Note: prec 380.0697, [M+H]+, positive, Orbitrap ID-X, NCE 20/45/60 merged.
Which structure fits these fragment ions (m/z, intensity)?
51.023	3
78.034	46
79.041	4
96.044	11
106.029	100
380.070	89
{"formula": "C19H13N3O4S", "smiles": "O=C(Oc1ccc(NC2=NS(=O)(=O)c3ccccc32)cc1)c1cccnc1"}
